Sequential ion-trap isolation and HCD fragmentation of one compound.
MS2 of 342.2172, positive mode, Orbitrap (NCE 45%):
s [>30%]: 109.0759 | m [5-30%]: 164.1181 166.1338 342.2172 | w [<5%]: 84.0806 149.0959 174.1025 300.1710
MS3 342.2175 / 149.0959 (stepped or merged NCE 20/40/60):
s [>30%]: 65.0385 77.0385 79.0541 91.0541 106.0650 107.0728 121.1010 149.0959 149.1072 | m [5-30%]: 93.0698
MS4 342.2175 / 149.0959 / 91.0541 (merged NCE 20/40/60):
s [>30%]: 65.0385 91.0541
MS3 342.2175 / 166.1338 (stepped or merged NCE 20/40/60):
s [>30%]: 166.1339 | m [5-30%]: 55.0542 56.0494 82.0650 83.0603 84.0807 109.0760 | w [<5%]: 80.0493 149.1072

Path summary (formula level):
C20H28N3O2+, minus C10H15N3O gives C10H13O+, minus C3H6O gives C7H7+
C20H28N3O2+, minus C11H12O2 gives C9H16N3+
ADDUCT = [M+H]+
FORMULA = C20H27N3O2
SMILES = CC(C)c1ccc(OCC(=O)N2CCC(c3cncn3C)CC2)cc1
